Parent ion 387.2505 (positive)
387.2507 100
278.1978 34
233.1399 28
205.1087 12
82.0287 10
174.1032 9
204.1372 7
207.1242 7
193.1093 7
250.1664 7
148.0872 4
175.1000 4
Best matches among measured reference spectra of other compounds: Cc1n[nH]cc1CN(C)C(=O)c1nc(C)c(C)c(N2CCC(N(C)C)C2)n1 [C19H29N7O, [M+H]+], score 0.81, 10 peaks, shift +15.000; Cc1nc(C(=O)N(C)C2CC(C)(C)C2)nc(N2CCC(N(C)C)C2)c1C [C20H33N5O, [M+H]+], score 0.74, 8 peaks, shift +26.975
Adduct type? [M+H]+
Provide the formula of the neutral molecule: C20H30N6O2
Product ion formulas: 278.1978 C14H24N5O+, 233.1399 C12H17N4O+, 205.1087 C10H13N4O+
From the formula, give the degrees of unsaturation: 9
Structure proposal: CCc1nocc1CN(C)C(=O)c1nc(C)c(C)c(N2CCC(N(C)C)C2)n1
Instrument: Bruker timsTOF Pro 2
Collision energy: 20/40/60 eV combined
Collision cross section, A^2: 193.0
